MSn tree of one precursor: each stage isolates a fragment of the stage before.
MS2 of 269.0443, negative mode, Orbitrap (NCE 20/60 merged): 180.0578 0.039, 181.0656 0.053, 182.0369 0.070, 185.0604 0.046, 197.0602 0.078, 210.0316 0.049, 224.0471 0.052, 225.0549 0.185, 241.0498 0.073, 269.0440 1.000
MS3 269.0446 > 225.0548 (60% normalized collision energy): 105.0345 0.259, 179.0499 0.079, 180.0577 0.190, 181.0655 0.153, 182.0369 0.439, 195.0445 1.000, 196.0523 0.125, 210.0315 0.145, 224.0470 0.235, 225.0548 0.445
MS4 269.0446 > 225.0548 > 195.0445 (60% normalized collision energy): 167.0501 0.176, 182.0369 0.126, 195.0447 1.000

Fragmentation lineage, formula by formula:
C15H9O5- -(CO2)-> C14H9O3- -(CH2O)-> C13H7O2-
Determine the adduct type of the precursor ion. [M-H]-. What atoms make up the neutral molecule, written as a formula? C15H10O5. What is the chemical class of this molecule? Anthracenes / Anthraquinones. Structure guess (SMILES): Cc1cc(O)c2c(c1)C(=O)c1cc(O)cc(O)c1C2=O. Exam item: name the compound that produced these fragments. emodin. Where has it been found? Senna alata, Cassia javanica, among others.
